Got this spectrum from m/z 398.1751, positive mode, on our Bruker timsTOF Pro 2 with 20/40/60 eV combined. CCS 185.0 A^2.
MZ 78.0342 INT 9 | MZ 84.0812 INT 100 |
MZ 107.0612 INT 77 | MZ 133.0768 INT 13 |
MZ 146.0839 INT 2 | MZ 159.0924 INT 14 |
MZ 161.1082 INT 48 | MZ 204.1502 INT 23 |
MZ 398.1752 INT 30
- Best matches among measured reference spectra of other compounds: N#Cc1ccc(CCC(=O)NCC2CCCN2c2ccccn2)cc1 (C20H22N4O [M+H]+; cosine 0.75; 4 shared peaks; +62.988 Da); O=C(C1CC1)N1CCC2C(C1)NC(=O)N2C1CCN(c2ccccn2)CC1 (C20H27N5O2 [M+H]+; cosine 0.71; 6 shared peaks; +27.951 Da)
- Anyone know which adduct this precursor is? [M+H]+
- What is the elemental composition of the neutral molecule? C21H24ClN5O
- formula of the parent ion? C21H25ClN5O+
- What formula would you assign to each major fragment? 204.1502 C12H18N3+, 161.1082 C10H13N2+, 159.0924 C10H11N2+, 107.0612 C6H7N2+, 84.0812 C5H10N+
- SMILES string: CN(CCc1nc(-c2ccc(Cl)cc2)no1)C1CCN(c2ccccn2)CC1
- Chemical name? N-{2-[3-(4-chlorophenyl)-1,2,4-oxadiazol-5-yl]ethyl}-N-methyl-1-(pyridin-2-yl)piperidin-4-amine
